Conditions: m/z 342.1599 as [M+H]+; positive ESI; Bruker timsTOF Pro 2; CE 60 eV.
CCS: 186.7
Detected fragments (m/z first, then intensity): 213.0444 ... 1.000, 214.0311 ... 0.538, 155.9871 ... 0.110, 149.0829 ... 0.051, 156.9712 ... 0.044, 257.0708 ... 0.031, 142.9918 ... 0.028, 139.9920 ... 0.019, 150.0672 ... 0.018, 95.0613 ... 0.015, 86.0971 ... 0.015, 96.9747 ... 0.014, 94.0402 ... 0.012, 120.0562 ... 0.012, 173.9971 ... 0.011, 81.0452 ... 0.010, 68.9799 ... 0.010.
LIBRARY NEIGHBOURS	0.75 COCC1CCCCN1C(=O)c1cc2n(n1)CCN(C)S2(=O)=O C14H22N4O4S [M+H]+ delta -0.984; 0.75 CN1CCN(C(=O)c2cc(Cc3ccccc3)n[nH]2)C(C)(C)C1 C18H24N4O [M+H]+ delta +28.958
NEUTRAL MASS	341.1522
FORMULA	C14H23N5O3S
GROUPS	amide, tertiary amine, sulfonamide, piperazine, pyrazole
SMILES	CN1CCN(C(=O)c2cc3n(n2)CCN(C)S3(=O)=O)C(C)(C)C1
